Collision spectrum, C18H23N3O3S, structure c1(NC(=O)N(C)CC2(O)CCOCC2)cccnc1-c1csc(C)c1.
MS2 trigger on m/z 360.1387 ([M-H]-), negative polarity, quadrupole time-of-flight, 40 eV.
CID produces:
idx,Product m/z,rel. int. %
1,86.061,39
2,117.046,30
3,126.092,2
4,131.061,8
5,144.103,10
6,155.061,58
7,174.025,48
8,189.049,100
9,215.028,13
10,260.085,3
